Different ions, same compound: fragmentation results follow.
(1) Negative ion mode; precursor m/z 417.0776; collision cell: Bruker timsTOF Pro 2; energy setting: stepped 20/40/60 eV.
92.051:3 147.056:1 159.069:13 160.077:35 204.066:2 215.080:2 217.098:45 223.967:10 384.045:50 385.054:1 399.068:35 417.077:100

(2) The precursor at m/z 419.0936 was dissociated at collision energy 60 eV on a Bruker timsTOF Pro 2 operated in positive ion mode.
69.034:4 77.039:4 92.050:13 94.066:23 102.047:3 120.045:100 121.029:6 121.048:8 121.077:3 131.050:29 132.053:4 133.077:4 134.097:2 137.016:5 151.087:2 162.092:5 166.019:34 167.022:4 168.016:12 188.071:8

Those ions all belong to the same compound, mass 418.0849 from 417.0776 as [M-H]-; 418.0863 from 419.0936 as [M+H]+.
FORMULA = C21H20Cl2N2O3
FRAGMENTS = from the [M-H]- precursor, 399.068 C21H17Cl2N2O2-, 384.045 C20H14Cl2N2O2-, 223.967 C10H4Cl2NO-, 217.098 C12H13N2O2-, 160.077 C10H10NO-
SMILES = CN(C(=O)c1ccc(NC(=O)C2CC2)cc1)C1c2cc(Cl)cc(Cl)c2CC1O
NAME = 4-cyclopropaneamido-N-(4,6-dichloro-2-hydroxy-2,3-dihydro-1H-inden-1-yl)-N-methylbenzamide
